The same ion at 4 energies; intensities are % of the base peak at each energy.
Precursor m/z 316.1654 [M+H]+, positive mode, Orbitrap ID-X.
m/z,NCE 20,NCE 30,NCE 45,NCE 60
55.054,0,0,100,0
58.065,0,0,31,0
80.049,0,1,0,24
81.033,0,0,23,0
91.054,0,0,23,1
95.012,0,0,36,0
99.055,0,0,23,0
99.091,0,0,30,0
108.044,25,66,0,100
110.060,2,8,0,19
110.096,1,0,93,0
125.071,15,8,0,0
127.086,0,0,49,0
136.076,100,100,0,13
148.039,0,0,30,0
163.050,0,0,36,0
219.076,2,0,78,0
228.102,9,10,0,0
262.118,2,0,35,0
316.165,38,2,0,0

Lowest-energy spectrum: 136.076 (C8H10NO+) on top. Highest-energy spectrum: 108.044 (C6H6NO+) on top.
Formula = C17H21N3O3
Smiles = CCOc1ncccc1CNC(=O)NCc1cccc(OC)c1
Name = 3-[(2-ETHOXYPYRIDIN-3-YL)METHYL]-1-[(3-METHOXYPHENYL)METHYL]UREA
